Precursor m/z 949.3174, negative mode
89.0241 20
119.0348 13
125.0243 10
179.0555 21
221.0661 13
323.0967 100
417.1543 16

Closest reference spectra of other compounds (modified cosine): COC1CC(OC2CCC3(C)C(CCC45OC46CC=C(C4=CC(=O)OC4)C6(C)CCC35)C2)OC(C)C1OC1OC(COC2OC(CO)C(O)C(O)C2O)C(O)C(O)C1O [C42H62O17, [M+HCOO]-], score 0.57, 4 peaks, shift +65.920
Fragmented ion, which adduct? [M+HCOO]-
Give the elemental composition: C40H56O23
What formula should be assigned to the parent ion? C41H57O25-
Identify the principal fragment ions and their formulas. 323.0967 C12H19O10-, 221.0661 C8H13O7-, 179.0555 C6H11O6-, 119.0348 C4H7O4-, 89.0241 C3H5O3-
What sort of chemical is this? Lignans, neolignans and related compounds > Lignan glycosides
Report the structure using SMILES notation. COc1cc(C2OCC3C(c4cc(OC)c(OC5OC(COC6OC(CO)C(O)C(O)C6O)C(O)C(O)C5O)c(OC)c4)OCC23)cc(OC)c1OC1OC(CO)C(O)C(O)C1O
MS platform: Orbitrap ID-X
Which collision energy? NCE 20
